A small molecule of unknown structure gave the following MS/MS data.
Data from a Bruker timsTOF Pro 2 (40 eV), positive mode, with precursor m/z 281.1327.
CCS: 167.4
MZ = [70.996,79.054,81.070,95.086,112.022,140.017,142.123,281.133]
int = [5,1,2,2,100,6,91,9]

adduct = [M+H]+
formula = C14H20N2O2S
smiles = Cc1nc(CC(=O)N2CCC3(CCOCC3)C2)cs1
